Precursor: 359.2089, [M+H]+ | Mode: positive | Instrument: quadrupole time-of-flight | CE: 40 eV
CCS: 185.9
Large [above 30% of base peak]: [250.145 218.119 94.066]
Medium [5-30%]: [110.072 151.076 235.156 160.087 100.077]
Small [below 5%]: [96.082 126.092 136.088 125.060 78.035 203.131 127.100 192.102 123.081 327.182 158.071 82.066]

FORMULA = C19H26N4O3
SMILES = COc1cccc(OCCN2CC(OC)CC2c2nc(C3CC3)n[nH]2)c1
